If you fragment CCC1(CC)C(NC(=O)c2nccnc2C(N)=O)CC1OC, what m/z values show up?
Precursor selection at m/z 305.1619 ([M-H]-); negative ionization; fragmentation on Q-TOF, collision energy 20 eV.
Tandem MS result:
strong (>30%): 230.1299 262.1568
medium (5-30%): 148.0515 305.1629
weak (<5%): 104.0257 122.0357 133.0278 287.1512
Collision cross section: 176.1
